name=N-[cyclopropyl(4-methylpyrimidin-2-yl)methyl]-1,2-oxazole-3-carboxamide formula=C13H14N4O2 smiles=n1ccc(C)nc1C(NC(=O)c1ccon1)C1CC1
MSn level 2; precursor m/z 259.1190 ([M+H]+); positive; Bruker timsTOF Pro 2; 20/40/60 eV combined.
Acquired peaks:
{104.0501, 4.2} <C7H6N+>
{105.0574, 2.3} <C7H7N+>
{131.0608, 20.2} <C8H7N2+>
{132.0686, 64.6} <C8H8N2+>
{145.0766, 20.3} <C9H9N2+>
{147.0923, 100.0} <C9H11N2+>
CCS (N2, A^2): 158.2
